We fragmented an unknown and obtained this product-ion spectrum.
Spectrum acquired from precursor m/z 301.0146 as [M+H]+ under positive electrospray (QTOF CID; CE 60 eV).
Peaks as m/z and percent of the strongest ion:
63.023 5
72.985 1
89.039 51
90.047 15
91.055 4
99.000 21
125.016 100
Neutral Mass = 300.0068
Precursor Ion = C12H11Cl2N2O3+
Fragments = 125.016 C7H6Cl+, 99.000 C5H4Cl+, 91.055 C7H7+, 90.047 C7H6+, 89.039 C7H5+
Diagnostic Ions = 125.016 = chlorobenzyl; 91.055 = benzyl/tropylium
Formula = C12H10Cl2N2O3
Rdbe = 8
Groups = methoxy; benzene ring; pyrimidine; aryl chloride
Smiles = c1cc(Cl)c(Cn2cc(Cl)c(=O)[nH]c2=O)c(OC)c1
